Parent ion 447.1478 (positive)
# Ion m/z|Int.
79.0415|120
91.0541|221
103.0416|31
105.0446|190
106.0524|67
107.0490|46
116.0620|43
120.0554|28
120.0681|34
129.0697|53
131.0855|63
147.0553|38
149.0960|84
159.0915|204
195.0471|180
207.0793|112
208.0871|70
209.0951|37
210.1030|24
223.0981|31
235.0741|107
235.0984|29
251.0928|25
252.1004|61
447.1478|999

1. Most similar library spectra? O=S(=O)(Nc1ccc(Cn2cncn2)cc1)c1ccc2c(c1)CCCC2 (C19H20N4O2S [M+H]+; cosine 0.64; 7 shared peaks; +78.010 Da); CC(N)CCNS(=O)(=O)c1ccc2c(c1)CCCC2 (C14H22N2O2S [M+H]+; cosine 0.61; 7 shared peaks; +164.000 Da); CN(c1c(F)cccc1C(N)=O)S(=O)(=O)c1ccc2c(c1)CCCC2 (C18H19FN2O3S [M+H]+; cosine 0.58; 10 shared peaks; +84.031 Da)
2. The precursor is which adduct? [M+H]+
3. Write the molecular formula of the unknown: C24H22N4O3S
4. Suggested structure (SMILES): O=S(=O)(Nc1ccccc1Cc1nc(-c2cccnc2)no1)c1ccc2c(c1)CCCC2
5. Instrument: Orbitrap ID-X, MSn scans merged into one pseudo-MS2
6. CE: stepped or merged NCE 15/20/40/45/60
